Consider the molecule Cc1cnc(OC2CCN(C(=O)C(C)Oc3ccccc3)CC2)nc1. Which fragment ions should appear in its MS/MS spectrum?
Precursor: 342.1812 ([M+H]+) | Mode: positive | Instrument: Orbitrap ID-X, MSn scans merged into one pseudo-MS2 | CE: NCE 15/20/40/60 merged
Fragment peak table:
HIGH:
82.0649 [C5H8N+], 83.0727 [C5H9N+], 84.0806 [C5H10N+], 111.0550 [C5H7N2O+], 121.0646 [C8H9O+], 232.1331 [C14H18NO2+]
MID:
68.0493 [C4H6N+], 139.0990 [C8H13NO+]
